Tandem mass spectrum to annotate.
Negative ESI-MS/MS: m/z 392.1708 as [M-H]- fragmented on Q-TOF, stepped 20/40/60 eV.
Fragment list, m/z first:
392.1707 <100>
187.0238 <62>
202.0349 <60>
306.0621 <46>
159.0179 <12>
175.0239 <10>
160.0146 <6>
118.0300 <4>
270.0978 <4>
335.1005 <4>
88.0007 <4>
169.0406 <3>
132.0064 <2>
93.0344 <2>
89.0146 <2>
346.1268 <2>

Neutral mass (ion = [M-H]-): 392.1708 + 1.0073 = 393.1781 Da.
Of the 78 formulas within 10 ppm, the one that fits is C19H22F3N5O (+1.1 ppm, RDBE 10).
With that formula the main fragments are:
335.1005 C15H12F3N5O-, loss of C4H9
306.0621 C13H7F3N5O-, loss of C6H14
270.0978 C11H11F3N5-, loss of C8H10O
202.0349 C6H3F3N5-, loss of C13H18O
187.0238 C6H2F3N4-, loss of C13H19NO
Here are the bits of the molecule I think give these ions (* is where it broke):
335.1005 *C(Nc1ccc2nnc(C(F)(F)F)n2n1)c1ccccc1OCC
306.0621 *Oc1ccccc1C(*)Nc1ccc2nnc(C(F)(F)F)n2n1
270.0978 *C(CC(C)C)Nc1ccc2nnc(C(F)(F)F)n2n1
202.0349 *Nc1ccc2nnc(C(F)(F)F)n2n1
Annotation: CCOc1ccccc1C(CC(C)C)Nc1ccc2nnc(C(F)(F)F)n2n1, C19H22F3N5O
